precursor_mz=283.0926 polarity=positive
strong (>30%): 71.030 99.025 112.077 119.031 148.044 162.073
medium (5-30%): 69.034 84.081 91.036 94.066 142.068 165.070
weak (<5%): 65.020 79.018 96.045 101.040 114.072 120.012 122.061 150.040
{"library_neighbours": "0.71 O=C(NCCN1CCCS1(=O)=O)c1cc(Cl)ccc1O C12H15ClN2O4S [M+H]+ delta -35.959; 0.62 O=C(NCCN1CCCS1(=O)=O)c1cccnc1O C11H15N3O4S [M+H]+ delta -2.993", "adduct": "[M+H]+", "formula": "C10H16F2N2O3S", "precursor_ion": "C10H17F2N2O3S+", "fragments": "162.073 C7H10F2NO+, 148.044 C5H10NO2S+, 119.031 C5H5F2O+, 112.077 C6H10NO+, 91.036 C4H5F2+, 84.081 C5H10N+, 71.030 C4H4F+, 69.034 C4H5O+", "smiles": "CC1C(C(=O)NCCN2CCCS2(=O)=O)C1(F)F", "instrument": "Bruker timsTOF Pro 2", "collision_energy": "40 eV", "ccs": "156.4"}
